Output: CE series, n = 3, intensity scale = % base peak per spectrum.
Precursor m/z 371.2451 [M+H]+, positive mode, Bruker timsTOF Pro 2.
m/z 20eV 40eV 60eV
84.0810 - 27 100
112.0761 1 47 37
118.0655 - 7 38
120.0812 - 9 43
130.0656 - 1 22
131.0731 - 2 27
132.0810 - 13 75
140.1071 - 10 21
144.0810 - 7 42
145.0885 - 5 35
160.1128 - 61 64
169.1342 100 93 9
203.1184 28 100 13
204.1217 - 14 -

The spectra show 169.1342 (C9H17N2O+) as the strongest signal at low energy, with 84.0810 (C5H10N+) taking its place at high energy.
formula: C21H30N4O2
smiles: C(=O)(NCC1CCN(C)c2ccccc21)N1CCCC(C(=O)NC2CC2)C1
